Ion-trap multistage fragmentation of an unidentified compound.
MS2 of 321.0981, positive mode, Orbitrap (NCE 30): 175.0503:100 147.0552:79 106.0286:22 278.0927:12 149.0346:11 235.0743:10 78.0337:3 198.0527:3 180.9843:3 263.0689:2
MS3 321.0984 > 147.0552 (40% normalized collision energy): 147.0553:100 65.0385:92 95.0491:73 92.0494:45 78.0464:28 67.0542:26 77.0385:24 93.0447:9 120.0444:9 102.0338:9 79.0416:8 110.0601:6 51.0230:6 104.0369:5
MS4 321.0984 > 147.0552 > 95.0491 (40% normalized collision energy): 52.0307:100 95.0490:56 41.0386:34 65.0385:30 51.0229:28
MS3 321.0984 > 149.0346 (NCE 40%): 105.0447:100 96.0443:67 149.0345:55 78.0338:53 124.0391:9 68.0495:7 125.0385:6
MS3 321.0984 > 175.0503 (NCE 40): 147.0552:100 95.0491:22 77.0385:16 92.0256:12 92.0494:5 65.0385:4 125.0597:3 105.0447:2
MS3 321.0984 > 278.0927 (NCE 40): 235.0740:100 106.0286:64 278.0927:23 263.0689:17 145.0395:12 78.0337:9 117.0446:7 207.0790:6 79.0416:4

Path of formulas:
C17H13N4O3+ -(C9H6N2O2)-> C8H7N2O+ -(C2N2)-> C6H7O+
C17H13N4O3+ -(C8H6N2O)-> C9H7N2O2+
C17H13N4O3+ -(CHNO)-> C16H12N3O2+
adduct	[M+H]+
formula	C17H12N4O3
smiles	COc1ccc(-c2noc(-c3cc(-c4cccnc4)on3)n2)cc1
